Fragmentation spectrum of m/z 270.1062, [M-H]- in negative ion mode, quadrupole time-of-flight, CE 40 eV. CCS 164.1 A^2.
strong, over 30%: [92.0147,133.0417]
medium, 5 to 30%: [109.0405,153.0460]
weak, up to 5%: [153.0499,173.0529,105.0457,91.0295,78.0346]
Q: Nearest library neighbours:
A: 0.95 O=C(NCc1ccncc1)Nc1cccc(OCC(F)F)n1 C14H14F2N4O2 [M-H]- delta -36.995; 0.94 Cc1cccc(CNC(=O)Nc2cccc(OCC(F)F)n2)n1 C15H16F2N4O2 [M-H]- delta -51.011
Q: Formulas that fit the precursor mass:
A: C12H15F2N3O2 (+0.9 ppm), C18H13N3 (+9.3 ppm), C10H14F5N3 (+9.9 ppm); 18 CHNOPSFCl formulas within 10 ppm
Q: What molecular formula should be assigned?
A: C12H15F2N3O2
Q: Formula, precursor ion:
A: C12H14F2N3O2-
Q: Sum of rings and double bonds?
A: 6
Q: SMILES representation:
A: O=C(NCC1CC1)Nc1cccc(OCC(F)F)n1
